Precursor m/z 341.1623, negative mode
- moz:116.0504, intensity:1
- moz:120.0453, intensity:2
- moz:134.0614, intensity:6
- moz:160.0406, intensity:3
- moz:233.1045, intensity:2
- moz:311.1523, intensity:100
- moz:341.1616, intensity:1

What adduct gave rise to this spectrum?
[M-H]-
Which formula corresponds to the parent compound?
C18H22N4O3
Determine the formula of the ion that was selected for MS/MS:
C18H21N4O3-
Peak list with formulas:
311.1523 C17H19N4O2-, 160.0406 C9H6NO2-, 134.0614 C8H8NO-
Structure, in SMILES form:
CN(C)c1ncccc1CNC(=O)C(CO)NC(=O)c1ccccc1
Instrument:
Bruker timsTOF Pro 2
Energy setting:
stepped 20/40/60 eV
Collision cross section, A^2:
187.3
